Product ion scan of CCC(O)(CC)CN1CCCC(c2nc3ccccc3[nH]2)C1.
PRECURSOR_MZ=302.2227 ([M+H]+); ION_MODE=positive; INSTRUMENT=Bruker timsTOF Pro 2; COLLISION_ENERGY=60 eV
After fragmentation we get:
92.0497:15 96.0813:24 119.0608:12 122.0971:45 126.1286:14 131.0611:29 132.0687:40 145.0769:100 156.0691:15 169.0765:18 171.0927:17 173.1080:32
CCS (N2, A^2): 172.4
